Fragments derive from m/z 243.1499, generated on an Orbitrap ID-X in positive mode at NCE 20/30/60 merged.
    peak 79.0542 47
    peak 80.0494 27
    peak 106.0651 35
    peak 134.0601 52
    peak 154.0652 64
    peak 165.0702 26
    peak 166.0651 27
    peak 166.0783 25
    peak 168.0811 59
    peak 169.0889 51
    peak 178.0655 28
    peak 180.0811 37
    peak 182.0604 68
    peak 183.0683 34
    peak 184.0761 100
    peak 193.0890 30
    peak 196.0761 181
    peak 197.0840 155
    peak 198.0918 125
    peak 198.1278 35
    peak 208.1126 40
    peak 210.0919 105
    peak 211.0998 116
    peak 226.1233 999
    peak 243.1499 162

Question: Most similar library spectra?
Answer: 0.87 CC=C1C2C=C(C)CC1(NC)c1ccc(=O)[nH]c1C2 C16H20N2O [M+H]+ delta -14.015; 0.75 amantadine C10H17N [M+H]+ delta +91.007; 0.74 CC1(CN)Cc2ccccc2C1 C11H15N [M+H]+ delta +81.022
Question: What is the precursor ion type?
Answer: [M+H]+
Question: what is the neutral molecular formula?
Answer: C15H18N2O
Question: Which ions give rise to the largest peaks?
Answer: 226.1233 C15H16NO+; 197.0840 C13H11NO+; 196.0761 C13H10NO+
Question: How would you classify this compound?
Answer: Quinolines and derivatives / Quinolones and derivatives
Question: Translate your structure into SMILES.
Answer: CC=C1C2C=C(C)CC1(N)c1ccc(=O)[nH]c1C2
Question: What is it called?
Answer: Huperzine A
Question: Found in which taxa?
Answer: Huperzia serrata, Phlegmariurus varius, Huperzia selago, Phlegmariurus yunnanensis and others
